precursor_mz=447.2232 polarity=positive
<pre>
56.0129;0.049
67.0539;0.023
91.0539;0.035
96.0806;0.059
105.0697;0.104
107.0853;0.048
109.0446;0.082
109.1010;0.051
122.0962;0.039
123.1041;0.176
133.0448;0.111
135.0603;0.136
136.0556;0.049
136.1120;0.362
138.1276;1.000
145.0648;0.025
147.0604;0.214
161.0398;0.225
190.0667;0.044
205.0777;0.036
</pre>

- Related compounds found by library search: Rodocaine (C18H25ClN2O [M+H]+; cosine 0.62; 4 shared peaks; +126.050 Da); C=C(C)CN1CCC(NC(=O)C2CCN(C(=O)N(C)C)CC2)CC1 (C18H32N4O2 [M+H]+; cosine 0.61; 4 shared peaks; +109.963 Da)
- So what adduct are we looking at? [M+H-H2O]+
- Candidate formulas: C22H40O6S2 (-0.3 ppm), C28H30F2N2O2 (-2.3 ppm), C14H38FN8O2PS2 (-3.4 ppm); 99 CHNOPSFCl formulas within 5 ppm
- Formula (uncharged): C28H30F2N2O2
- Parent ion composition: C28H29F2N2O+
- Peak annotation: 161.0398 C10H6FO+; 147.0604 C10H8F+; 138.1276 C9H16N+; 136.1120 C9H14N+; 123.1041 C8H13N+
- SMILES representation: CC1(C)C=C(CN2CC(=Cc3ccc(F)cc3)C(=O)C(=Cc3ccc(F)cc3)C2)C(C)(C)N1O
- Which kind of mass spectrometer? Orbitrap ID-X
- Collision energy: NCE 60
